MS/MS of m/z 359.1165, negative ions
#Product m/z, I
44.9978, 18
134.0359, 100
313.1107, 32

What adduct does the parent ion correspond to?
[M+HCOO]-
Formulas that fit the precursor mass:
C16H15FN4O2 (+1.3 ppm), C11H18F4N4S (-1.7 ppm), C9H23N4O4PS (+1.7 ppm); 21 CHNOPSFCl formulas within 5 ppm
Molecular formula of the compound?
C16H15FN4O2
What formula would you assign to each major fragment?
313.1107 C16H14FN4O2-, 134.0359 C6H4N3O-
Double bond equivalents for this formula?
11
Suggested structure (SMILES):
O=C(CCn1ccn2nccc2c1=O)NCc1ccc(F)cc1
Instrument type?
Orbitrap ID-X, MSn scans merged into one pseudo-MS2
CE:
stepped or merged NCE 15/20/40/60
